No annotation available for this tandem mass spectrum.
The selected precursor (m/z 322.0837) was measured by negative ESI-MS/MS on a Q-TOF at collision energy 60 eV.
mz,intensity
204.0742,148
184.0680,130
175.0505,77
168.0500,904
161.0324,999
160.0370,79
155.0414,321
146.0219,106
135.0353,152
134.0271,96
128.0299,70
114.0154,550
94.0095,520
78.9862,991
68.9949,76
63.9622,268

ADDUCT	[M-H]-
FORMULA	C12H16F3N3O2S
GROUPS	tertiary amine; aniline nitrogen; pyridine; trifluoromethyl
NAME	4-(2-{[5-(trifluoromethyl)pyridin-2-yl]amino}ethyl)-1lambda6-thiomorpholine-1,1-dione
SMILES	C(CNc1ccc(C(F)(F)F)cn1)N1CCS(=O)(=O)CC1
